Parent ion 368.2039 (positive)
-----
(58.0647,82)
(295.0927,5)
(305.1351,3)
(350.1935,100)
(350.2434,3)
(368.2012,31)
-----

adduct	[M+H]+
formula	C23H29NOS
fragments	350.1935 C23H28NS+; 305.1351 C21H21S+; 58.0647 C3H8N+
neutral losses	H2O (water) to 350.1935
groups	alcohol, tertiary amine, thioether, benzene ring
smiles	C1CCCC(C2(O)c3ccccc3CSc3ccccc32)C1CN(C)C
name	11-)2-)(dimethylamino)methyl(cyclohexyl(-6H-benzo)c()1(benzothiepin-11-ol
instrument	Orbitrap ID-X
collision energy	20% (normalized)
